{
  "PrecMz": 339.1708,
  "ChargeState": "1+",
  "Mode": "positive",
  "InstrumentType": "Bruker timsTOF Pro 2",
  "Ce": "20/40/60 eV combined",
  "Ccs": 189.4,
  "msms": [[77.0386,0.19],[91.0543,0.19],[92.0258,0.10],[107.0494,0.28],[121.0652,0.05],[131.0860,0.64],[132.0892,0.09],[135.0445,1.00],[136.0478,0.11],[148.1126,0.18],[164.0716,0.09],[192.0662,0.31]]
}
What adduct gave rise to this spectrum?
[M+H]+
Mass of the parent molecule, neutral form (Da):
338.1630
Candidate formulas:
C20H22N2O3 (+1.4 ppm), C17H29ClF2S (-3.3 ppm), C16H26F3O2P (+3.8 ppm), C15H20F2N6O (-9.3 ppm); 45 CHNOPSFCl formulas within 10 ppm
Formula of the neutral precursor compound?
C20H22N2O3
Which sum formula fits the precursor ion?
C20H23N2O3+
How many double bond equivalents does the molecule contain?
11
Putative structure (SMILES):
C1c2ccccc2CC1(C)NC(=O)CNC(=O)c1cccc(OC)c1
